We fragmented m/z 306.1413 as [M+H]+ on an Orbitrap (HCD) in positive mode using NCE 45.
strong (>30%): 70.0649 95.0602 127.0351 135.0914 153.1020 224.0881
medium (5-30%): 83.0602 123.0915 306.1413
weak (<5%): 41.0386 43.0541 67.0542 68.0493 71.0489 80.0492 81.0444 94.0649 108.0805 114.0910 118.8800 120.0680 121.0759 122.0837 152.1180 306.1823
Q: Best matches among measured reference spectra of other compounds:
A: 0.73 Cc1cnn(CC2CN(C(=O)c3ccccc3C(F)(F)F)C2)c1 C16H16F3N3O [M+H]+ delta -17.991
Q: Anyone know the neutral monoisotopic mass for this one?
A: 305.1340
Q: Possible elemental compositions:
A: C16H17F2N3O (+0.2 ppm), C8H19ClF3N7 (-0.8 ppm), C11H23N5OS2 (-1.2 ppm), C12H24N3O2PS (+4.4 ppm); 12 CHNOPSFCl formulas within 5 ppm
Q: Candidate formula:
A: C16H17F2N3O
Q: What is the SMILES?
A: Cc1cnn(CC2CN(C(=O)Cc3ccc(F)cc3F)C2)c1
